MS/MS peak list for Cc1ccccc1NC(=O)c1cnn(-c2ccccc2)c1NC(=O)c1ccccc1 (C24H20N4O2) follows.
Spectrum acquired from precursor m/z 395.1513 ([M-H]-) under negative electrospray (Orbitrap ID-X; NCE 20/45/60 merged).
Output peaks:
- low abundance, below 5%: 41.9980
- less abundant, 5-30%: 106.0656, 132.0447, 141.0452, 192.0810, 262.0977
- abundant, above 30% of base peak: 121.0289, 210.0916, 395.1515
